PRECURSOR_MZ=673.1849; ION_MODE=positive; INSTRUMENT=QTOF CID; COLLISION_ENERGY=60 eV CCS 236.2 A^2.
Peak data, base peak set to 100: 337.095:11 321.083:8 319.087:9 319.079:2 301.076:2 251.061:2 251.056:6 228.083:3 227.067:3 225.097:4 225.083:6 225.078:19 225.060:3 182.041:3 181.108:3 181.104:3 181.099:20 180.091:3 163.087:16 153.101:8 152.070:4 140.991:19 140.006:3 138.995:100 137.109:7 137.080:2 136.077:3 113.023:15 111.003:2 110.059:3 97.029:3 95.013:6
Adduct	[2M+H]+
Neutral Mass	336.0877
Formula	C16H17ClN2O4
Fragments	337.095 C16H18ClN2O4+, 225.078 C11H14ClN2O+, 163.087 C9H11N2O+, 153.101 C8H13N2O+, 138.995 C7H4ClO+, 137.109 C8H13N2+, 113.023 C5H5O3+, 95.013 C5H3O2+
Smiles	O=C(c1cccc(Cl)c1)N1CCN(C(=O)C2(C(=O)O)CC2)CC1
